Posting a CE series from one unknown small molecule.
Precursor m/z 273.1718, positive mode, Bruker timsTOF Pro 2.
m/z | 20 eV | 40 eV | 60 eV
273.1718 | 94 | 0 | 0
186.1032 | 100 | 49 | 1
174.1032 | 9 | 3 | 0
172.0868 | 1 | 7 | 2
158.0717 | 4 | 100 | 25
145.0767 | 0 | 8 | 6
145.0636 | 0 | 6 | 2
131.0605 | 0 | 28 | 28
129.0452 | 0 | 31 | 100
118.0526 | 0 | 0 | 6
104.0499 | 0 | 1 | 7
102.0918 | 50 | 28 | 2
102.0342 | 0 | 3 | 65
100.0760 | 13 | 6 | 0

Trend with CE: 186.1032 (C11H12N3+) dominant early, 129.0452 (C8H5N2+) dominant late.
Q: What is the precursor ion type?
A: [M+H]+
Q: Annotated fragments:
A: 186.1032 C11H12N3+, 158.0717 C9H8N3+, 131.0605 C8H7N2+, 129.0452 C8H5N2+, 102.0918 C5H12NO+, 100.0760 C5H10NO+
Q: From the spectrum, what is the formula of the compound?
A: C15H20N4O
Q: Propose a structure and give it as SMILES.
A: OCCN1CCCN(c2cnc3ccccc3n2)CC1
